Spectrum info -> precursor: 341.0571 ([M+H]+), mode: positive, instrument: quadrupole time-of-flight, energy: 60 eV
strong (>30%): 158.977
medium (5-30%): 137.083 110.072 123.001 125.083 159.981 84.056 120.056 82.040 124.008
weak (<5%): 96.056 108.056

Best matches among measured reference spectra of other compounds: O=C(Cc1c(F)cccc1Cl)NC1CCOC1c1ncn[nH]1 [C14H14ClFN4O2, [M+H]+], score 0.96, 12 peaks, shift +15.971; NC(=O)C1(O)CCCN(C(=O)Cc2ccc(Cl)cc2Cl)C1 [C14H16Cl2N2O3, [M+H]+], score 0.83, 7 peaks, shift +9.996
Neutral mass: 340.0494
What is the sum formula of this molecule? C14H14Cl2N4O2
Fragment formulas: 158.977 C7H5Cl2+, 137.083 C6H9N4+, 125.083 C5H9N4+, 123.001 C7H4Cl+, 120.056 C6H6N3+, 110.072 C5H8N3+, 84.056 C3H6N3+, 82.040 C3H4N3+
Any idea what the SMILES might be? O=C(Cc1cc(Cl)ccc1Cl)NC1CCOC1c1ncn[nH]1
